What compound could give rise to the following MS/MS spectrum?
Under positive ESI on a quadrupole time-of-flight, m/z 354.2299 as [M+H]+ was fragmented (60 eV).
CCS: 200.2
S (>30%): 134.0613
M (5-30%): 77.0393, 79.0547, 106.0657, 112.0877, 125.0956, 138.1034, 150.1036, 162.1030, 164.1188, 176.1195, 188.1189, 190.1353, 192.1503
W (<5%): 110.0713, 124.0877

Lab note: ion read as [M+H]+, so M = 354.2299 - 1.0073 = 353.2226 Da.
22 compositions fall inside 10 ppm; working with C20H27N5O (+3.0 ppm; RDBE 10).
Formulas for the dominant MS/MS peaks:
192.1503 C11H18N3+, loss of C9H10N2O
150.1036 C8H12N3+, loss of C12H16N2O
138.1034 C7H12N3+, loss of C13H16N2O
134.0613 C8H8NO+, loss of C12H20N4
106.0657 C7H8N+, loss of C13H20N4O
Structure: Cc1cnccc1CC(=O)N1CC(c2nc(C(C)C)n[nH]2)C(C2CC2)C1 (C20H27N5O).
